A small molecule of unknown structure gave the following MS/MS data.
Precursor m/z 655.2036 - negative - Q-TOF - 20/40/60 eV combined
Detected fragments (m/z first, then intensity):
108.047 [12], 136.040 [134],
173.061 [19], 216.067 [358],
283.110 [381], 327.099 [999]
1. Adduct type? [2M-H]-
2. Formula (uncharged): C17H16N2O5
3. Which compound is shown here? 2-[(3-cyclopropyl-1,2-oxazol-5-yl)formamido]-2-(2,3-dihydro-1-benzofuran-5-yl)acetic acid
4. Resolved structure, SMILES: c12ccc(C(NC(=O)c3cc(C4CC4)no3)C(=O)O)cc1CCO2
